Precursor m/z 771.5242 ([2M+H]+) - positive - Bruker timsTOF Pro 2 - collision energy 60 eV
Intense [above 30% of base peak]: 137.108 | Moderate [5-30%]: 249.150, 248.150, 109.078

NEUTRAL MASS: 385.2590
FORMULA: C20H31N7O
FRAGMENTS: 248.150 C12H18N5O+, 137.108 C8H13N2+, 109.078 C6H9N2+
SMILES: Cc1nc(C(=O)N(C)Cc2cn(C)nc2C(C)C)nc(N2CCC(N)C2)c1C
